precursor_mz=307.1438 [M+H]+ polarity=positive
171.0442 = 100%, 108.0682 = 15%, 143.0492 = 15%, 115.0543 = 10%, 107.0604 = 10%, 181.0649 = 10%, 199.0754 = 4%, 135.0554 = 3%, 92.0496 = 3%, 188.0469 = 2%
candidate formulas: C9H16F2N8O2 (+0.3 ppm), C19H18N2O2 (-1.0 ppm), C14H19ClN6 (+1.8 ppm), C12H18N8S (-3.2 ppm), C8H20F2N4O6 (+4.7 ppm); 17 CHNOPSFCl formulas within 5 ppm
formula: C19H18N2O2
precursor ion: C19H19N2O2+
fragments: 199.0754 C13H11O2+; 181.0649 C13H9O+; 171.0442 C11H7O2+; 143.0492 C10H7O+; 135.0554 C7H7N2O+; 115.0543 C9H7+; 108.0682 C6H8N2+; 107.0604 C6H7N2+
rdbe: 12
groups: amide, benzene ring, pyridine
smiles: O=C(NCc1cccnc1)c1c(OCC)ccc2ccccc12
instrument: Orbitrap ID-X
collision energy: NCE 60%
